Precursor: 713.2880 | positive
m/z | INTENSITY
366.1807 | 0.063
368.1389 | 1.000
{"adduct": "[2M+Na]+", "formula": "C18H20FN3O3", "rdbe": "10", "instrument": "Bruker timsTOF Pro 2", "collision_energy": "20 eV", "ccs": "272.6"}
